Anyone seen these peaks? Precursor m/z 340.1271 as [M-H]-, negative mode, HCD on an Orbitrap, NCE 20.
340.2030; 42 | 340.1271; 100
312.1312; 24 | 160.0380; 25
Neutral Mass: 341.1351
Formula: C16H18F3N3O2
Fragments: 312.1312 C15H17F3N3O-, 160.0380 C7H5F3N-
Groups: amide, lactam, aniline nitrogen, benzene ring, piperazine, trifluoromethyl
Smiles: O=C1CCC(C(=O)N2CCN(c3ccc(C(F)(F)F)cc3)CC2)N1
